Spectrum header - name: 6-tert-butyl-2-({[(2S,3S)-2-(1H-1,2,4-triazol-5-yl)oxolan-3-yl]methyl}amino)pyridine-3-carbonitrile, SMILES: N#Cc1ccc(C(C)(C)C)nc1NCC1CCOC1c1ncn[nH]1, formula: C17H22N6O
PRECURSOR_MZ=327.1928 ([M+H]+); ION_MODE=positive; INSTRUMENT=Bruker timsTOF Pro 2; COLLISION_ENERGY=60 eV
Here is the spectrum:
[78.0347, 21](C5H4N+) [82.0409, 15](C3H4N3+) [83.0496, 17](C5H7O+) [95.0608, 15] [107.0486, 9] [120.0563, 8](C6H6N3+)
[122.0718, 42](C6H8N3+) [124.0876, 7](C6H10N3+) [134.0720, 9](C7H8N3+) [143.0611, 8](C9H7N2+) [144.0687, 9](C9H8N2+) [152.0826, 9](C7H10N3O+)
[158.0720, 88](C9H8N3+) [161.0952, 8] [172.0875, 63](C10H10N3+) [173.0953, 100] [188.1190, 38](C11H14N3+)
Ion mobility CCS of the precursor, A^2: 177.8
